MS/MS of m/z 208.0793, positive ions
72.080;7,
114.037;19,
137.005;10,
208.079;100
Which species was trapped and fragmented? [M+H]+
Formula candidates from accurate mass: C11H13NOS (+1.2 ppm), C8H14FNO2S (-4.4 ppm)
What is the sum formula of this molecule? C11H13NOS
Interpreted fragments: 137.005 C7H5OS+, 114.037 C5H8NS+, 72.080 C4H10N+
Degrees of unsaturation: 6
What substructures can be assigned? phenol; benzene ring; pyrrolidine
Give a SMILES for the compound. c1cccc(C(=S)N2CCCC2)c1O
Compound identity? K-Ras-IN-1
Instrument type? Orbitrap ID-X
Which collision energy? NCE 20%
